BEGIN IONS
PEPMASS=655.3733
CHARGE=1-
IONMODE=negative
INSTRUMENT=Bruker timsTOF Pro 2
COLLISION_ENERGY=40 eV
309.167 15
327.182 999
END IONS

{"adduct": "[2M-H]-", "formula": "C18H24N4O2", "precursor_ion": "C36H47N8O4-", "rdbe": "9"}
